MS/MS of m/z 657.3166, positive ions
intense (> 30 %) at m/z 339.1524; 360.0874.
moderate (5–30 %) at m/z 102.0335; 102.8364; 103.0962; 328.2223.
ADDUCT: [2M+Na]+
NEUTRAL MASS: 317.1640
FORMULA: C19H19N5
FRAGMENTS: 102.0335 C7H4N+
SMILES: Cc1cc(C)c(C#N)c(N(C)Cc2cnn(-c3ccccc3)c2)n1
NAME: 4,6-dimethyl-2-{methyl[(1-phenyl-1H-pyrazol-4-yl)methyl]amino}pyridine-3-carbonitrile
INSTRUMENT: Bruker timsTOF Pro 2
COLLISION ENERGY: stepped 20/40/60 eV
CCS: 247.6
